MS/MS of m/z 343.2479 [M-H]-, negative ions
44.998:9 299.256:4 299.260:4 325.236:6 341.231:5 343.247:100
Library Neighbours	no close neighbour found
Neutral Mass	344.2563
Candidate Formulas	C13H29FN10 (-2.6 ppm), C19H36O5 (-3.2 ppm), C15H32F4N4 (-3.3 ppm), C23H36S (+4.1 ppm), C15H32N6O3 (+4.6 ppm); 6 CHNOPSFCl formulas within 5 ppm
Formula	C19H36O5
Fragments	325.236 C19H33O4-; 299.256 C18H35O3-; 44.998 CHO2-
Class	Lipids and lipid-like molecules > Fatty Acyls > Fatty acids and conjugates
Smiles	OC(=O)C(C)(C)CCCCCC(O)CCCCCC(C)(C)C(=O)O
Name	bempedoic acid
Instrument	Orbitrap ID-X
Collision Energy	NCE 60
